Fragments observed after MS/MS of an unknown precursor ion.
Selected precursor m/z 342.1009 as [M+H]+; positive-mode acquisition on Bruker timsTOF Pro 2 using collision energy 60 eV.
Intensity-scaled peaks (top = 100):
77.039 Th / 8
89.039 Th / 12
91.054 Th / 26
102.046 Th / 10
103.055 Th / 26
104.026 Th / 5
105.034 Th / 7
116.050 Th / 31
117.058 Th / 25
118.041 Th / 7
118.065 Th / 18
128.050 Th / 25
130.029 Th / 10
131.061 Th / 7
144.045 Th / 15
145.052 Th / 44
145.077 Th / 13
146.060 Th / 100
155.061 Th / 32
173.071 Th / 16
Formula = C18H16ClN3O2
Smiles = Cc1ccc(NC(=O)Cc2nn(C)c(=O)c3ccccc23)cc1Cl
